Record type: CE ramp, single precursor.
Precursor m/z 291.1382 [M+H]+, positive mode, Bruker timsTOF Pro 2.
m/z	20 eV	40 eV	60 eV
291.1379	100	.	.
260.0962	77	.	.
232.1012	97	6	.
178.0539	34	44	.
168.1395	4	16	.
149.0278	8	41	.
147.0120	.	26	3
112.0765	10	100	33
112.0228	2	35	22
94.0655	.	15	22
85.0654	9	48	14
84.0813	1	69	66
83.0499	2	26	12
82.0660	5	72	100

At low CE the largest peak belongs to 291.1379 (C12H23N2O4S+); by high CE, 82.0660 (C5H8N+) is largest.
Which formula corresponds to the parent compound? C12H22N2O4S. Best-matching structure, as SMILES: CNC(=O)C1CCN(S(=O)(=O)CC2CCCO2)CC1.
